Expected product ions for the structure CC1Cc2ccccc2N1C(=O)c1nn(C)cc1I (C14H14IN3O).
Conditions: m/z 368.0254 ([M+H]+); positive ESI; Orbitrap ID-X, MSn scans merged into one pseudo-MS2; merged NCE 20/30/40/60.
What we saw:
(42.0338,3) <C2H4N+>
(43.0291,4)
(52.0181,2) <C3H2N+>
(53.0259,4) <C3H3N+>
(80.0367,13) <C4H4N2+>
(108.0317,10) <C5H4N2O+>
(132.0806,2) <C9H10N+>
(234.9363,100) <C5H4IN2O+>
(241.1211,3) <C14H15N3O+>
(368.0253,31) <C14H15IN3O+>
